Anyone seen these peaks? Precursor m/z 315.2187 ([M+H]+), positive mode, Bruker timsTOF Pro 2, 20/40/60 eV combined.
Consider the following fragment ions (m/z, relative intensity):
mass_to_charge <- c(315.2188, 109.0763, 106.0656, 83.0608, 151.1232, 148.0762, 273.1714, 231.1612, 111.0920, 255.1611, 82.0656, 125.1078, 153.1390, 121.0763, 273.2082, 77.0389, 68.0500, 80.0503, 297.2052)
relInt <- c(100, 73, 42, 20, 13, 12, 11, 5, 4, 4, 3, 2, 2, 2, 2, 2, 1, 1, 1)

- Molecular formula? C18H26N4O
- Which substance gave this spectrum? N-{4-[({1-[5-methyl-1-(propan-2-yl)-1H-pyrazol-4-yl]ethyl}amino)methyl]phenyl}acetamide
- What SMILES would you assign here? CC(=O)Nc1ccc(CNC(C)c2cnn(C(C)C)c2C)cc1
